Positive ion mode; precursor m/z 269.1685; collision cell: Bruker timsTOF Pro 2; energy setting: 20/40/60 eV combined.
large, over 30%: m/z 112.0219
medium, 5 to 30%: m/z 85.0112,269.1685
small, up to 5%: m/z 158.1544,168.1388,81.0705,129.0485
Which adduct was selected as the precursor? [M+H]+. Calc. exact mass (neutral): 268.1609. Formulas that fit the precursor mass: C14H24N2OS (+1.1 ppm), C11H22F2N2O3 (+5.1 ppm), C16H22F2O (-9.9 ppm); 13 CHNOPSFCl formulas within 10 ppm. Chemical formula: C14H24N2OS. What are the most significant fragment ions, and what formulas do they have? 168.1388 C10H18NO+, 158.1544 C9H20NO+, 112.0219 C5H6NS+. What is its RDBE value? 4. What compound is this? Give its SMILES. Cc1ncsc1CNC(CCO)C1CCCCC1. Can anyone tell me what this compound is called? 3-cyclohexyl-3-{[(4-methyl-1,3-thiazol-5-yl)methyl]amino}propan-1-ol.
